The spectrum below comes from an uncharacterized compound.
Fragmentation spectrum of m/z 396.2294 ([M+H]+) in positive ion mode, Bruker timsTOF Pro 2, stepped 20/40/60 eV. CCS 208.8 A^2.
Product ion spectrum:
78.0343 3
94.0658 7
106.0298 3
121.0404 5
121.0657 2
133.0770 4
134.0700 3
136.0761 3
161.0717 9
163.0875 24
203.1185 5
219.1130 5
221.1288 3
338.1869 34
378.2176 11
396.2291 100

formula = C23H29N3O3
smiles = CC1CN(c2ccc(C(=O)N3CC(C)OC(c4ccccc4)C3)cn2)CC(C)O1
